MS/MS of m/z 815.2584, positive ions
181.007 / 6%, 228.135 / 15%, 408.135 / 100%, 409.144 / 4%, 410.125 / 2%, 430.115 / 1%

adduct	[2M+H]+
neutral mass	407.1263
formula	C17H21N5O5S
instrument	Bruker timsTOF Pro 2
collision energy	40 eV
ccs	277.6
